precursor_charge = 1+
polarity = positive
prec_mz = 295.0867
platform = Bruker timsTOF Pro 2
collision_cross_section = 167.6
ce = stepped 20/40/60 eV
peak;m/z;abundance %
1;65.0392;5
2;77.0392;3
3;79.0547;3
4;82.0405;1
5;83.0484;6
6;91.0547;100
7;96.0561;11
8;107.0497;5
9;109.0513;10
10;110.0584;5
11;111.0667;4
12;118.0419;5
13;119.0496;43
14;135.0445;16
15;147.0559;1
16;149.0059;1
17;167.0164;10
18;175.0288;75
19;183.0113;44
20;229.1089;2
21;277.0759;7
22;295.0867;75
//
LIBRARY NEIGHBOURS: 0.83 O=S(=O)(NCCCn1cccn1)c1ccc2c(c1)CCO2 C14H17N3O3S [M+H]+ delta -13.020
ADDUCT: [M+H]+
CANDIDATE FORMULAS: C12H14N4O3S (+2.6 ppm), C10H16FN2O5P (+4.5 ppm), C15H10F4N2 (+4.8 ppm), C18H15O2P (-5.2 ppm), C13H7FN8 (+5.6 ppm); 48 CHNOPSFCl formulas within 10 ppm
FORMULA: C12H14N4O3S
FRAGMENTS: 183.0113 C8H7O3S+; 167.0164 C8H7O2S+; 119.0496 C8H7O+; 96.0561 C4H6N3+; 91.0547 C7H7+
DIAGNOSTIC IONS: 91.0547 = benzyl/tropylium, 77.0392 = phenyl
NAME: N-[2-(1H-1,2,4-triazol-5-yl)ethyl]-2,3-dihydro-1-benzofuran-7-sulfonamide
SMILES: O=S(=O)(NCCc1ncn[nH]1)c1cccc2c1OCC2
